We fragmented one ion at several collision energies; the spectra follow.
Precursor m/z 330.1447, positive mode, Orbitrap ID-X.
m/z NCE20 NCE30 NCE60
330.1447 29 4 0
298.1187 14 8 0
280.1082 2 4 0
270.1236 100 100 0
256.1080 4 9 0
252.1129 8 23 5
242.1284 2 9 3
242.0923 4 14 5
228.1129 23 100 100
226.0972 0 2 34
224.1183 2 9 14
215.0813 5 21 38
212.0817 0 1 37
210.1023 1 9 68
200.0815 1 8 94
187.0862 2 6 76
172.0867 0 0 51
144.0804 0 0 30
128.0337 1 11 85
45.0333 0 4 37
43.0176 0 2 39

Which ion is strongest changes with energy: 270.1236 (C15H16N3O2+) at the low end, 228.1129 (C13H14N3O+) at the high end.
- Which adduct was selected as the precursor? [M+H]+
- Elemental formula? C17H19N3O4
- Can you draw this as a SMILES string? C(=O)(COC)N1CCCc2ccc(NC(=O)c3cc(C)on3)cc21
